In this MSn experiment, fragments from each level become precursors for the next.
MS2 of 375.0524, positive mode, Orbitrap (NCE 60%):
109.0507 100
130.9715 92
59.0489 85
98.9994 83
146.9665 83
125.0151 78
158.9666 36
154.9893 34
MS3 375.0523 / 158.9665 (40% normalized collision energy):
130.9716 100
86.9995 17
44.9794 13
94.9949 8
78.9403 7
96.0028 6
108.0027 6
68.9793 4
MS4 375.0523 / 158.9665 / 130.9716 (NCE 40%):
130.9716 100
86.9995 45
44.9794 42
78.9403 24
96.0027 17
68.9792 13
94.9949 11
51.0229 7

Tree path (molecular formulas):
C13H16ClN4O5S+, minus C7H12N4O4 gives C6H4ClOS+, minus CO gives C5H4ClS+
Adduct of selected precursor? [M+H]+
Write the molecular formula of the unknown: C13H15ClN4O5S
Structure, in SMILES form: COCCOc1ccc(Cl)cc1S(=O)(=O)NC(=O)c1cnnn1C
